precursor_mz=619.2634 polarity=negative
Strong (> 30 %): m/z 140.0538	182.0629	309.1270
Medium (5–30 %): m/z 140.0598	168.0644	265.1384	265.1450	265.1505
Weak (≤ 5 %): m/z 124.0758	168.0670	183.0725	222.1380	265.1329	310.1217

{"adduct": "[2M-H]-", "formula": "C15H22N2O3S", "smiles": "CC(C)(C)c1ncc(C(=O)NC2(C(=O)O)CCCCC2)s1", "instrument": "Bruker timsTOF Pro 2", "collision_energy": "60 eV", "ccs": "253.0"}
